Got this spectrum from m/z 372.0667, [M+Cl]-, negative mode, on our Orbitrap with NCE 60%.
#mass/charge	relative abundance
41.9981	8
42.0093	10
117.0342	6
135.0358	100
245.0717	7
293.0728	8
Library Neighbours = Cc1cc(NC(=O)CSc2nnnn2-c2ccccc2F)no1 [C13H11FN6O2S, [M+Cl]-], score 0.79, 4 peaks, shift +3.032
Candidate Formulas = C9H22ClF2N5S2 (-0.1 ppm), C17H12FN5O2 (-0.6 ppm), C11H20ClN5O3S (-0.7 ppm), C14H16ClF4N3 (+1.2 ppm), C7H18F3N7OS2 (+2.0 ppm); 38 CHNOPSFCl formulas within 5 ppm
Formula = C17H12FN5O2
Precursor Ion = C17H12ClFN5O2-
Fragments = 117.0342 C8H5O-; 41.9981 CNO-
Groups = amide; benzene ring; furan; aryl fluoride
Smiles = O=C(NCc1nnnn1-c1ccc(F)cc1)c1cc2ccccc2o1
